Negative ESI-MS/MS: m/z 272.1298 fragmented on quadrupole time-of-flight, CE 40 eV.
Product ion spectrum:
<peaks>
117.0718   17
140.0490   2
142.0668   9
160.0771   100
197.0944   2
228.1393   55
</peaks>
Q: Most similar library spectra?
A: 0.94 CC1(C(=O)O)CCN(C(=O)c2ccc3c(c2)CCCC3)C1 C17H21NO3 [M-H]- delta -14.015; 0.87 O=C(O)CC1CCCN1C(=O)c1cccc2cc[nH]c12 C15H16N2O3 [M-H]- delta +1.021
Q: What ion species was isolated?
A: [M-H]-
Q: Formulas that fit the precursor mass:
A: C9H19N7OS (-0.4 ppm), C16H19NO3 (+2.1 ppm), C11H20ClN5O (+5.3 ppm); 13 CHNOPSFCl formulas within 10 ppm
Q: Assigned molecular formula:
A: C16H19NO3
Q: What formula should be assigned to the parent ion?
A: C16H18NO3-
Q: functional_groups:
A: carboxylic acid, amide, benzene ring, pyrrolidine
Q: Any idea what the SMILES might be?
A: CC1(C(=O)O)CCN(C(=O)c2ccc3c(c2)CCC3)C1
Q: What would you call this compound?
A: 1-(2,3-dihydro-1H-indene-5-carbonyl)-3-methylpyrrolidine-3-carboxylic acid
